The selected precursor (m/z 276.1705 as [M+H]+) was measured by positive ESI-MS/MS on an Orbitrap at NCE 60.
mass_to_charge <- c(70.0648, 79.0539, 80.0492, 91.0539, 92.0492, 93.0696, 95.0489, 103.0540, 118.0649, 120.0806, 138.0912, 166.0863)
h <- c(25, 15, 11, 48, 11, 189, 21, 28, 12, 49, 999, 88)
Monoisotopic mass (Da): 275.1634
What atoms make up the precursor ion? C15H22N3O2+
Identify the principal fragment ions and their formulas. 120.0806 C8H10N+, 91.0539 C7H7+
Formula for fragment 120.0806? C8H10N+
Which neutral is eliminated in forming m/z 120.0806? C7H12N2O2
Indicative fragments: 70.0648 = pyrrolinium (proline/pyrrolidine immonium)
Based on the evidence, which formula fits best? C15H21N3O2
Ring/double-bond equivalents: 7
Which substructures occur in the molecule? amide, pyridine, pyrrolidine
Connectivity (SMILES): CNC(=O)C1CCCN1C(=O)c1ccc(C(C)C)cn1
